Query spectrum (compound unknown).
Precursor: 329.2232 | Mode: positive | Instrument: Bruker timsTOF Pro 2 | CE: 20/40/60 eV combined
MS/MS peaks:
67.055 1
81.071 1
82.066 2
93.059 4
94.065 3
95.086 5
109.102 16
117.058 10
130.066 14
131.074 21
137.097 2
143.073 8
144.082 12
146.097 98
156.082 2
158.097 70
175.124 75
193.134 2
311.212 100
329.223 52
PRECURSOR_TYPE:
[M+H]+
So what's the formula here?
C20H28N2O2
Connectivity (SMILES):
C1CN(C(=O)CC2CC3CCC2C3)CCC1(O)Cc1ccccn1
Record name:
2-{bicyclo[2.2.1]heptan-2-yl}-1-{4-hydroxy-4-[(pyridin-2-yl)methyl]piperidin-1-yl}ethan-1-one
